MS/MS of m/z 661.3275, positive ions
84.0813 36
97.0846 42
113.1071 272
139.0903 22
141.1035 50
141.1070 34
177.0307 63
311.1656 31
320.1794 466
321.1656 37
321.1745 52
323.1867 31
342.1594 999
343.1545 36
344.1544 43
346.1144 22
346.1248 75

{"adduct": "[2M+Na]+", "neutral_mass": "319.1696", "formula": "C17H22FN3O2", "smiles": "c1cc(F)cc(CCCNC(=O)N2CCN(C3CC3)C(=O)C2)c1", "instrument": "Bruker timsTOF Pro 2", "collision_energy": "stepped 20/40/60 eV", "ccs": "245.1"}
